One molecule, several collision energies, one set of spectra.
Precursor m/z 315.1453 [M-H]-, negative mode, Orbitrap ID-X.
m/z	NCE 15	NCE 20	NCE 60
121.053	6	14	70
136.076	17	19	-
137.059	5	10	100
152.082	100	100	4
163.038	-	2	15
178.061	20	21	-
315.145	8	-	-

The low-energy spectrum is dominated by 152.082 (C7H10N3O-), the high-energy spectrum by 137.059 (C6H7N3O-).
Fragment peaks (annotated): 178.061 C8H8N3O2-, 163.038 C7H5N3O2-, 152.082 C7H10N3O-, 137.059 C6H7N3O-, 136.076 C8H10NO-. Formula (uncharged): C16H20N4O3. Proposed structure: COc1ccc(NC(=O)Nc2c(C)nc(OC)nc2C)c(C)c1.
